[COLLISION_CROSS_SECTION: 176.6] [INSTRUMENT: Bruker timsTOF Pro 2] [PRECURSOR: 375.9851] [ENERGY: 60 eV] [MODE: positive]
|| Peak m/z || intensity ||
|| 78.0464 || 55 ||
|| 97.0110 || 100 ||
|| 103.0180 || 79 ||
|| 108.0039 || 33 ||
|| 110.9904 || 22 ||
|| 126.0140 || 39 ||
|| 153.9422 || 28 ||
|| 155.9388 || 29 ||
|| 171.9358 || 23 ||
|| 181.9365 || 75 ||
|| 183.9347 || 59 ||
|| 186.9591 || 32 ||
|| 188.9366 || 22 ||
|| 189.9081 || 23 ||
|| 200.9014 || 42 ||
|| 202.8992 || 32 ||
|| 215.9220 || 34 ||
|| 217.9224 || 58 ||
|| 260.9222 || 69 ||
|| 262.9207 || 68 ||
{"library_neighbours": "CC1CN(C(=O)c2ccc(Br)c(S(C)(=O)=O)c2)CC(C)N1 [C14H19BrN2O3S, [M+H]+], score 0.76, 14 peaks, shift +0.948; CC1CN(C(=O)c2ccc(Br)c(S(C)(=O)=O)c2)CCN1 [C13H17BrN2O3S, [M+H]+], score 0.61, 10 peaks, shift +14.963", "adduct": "[M+H]+", "formula": "C13H14BrNO5S", "fragments": "260.9222 C8H6BrO3S+, 200.9014 C6H2BrOS+, 181.9365 C7H3BrO+, 126.0140 C6H6OS+, 108.0039 C6H4S+", "smiles": "CS(=O)(=O)c1cc(C(=O)N2CCC(C(=O)O)C2)ccc1Br"}
